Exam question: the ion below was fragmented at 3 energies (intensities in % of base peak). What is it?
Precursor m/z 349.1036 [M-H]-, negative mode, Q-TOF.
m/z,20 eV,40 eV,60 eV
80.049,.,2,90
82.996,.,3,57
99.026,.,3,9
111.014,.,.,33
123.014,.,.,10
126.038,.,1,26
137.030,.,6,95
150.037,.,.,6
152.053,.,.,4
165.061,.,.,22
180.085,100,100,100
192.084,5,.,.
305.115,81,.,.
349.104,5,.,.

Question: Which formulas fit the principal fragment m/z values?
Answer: 305.115 C16H21N2S2-; 180.085 C10H14NS-; 165.061 C9H11NS-; 137.030 C7H7NS-; 126.038 C6H8NS-; 111.014 C5H5NS-; 82.996 C4H3S-; 80.049 C5H6N-
Question: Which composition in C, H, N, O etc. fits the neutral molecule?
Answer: C17H22N2O2S2
Question: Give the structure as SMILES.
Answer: CC(C)c1csc(C2CCCN(Cc3ccsc3C(=O)O)C2)n1
Question: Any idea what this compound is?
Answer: 3-({3-[4-(propan-2-yl)-1,3-thiazol-2-yl]piperidin-1-yl}methyl)thiophene-2-carboxylic acid
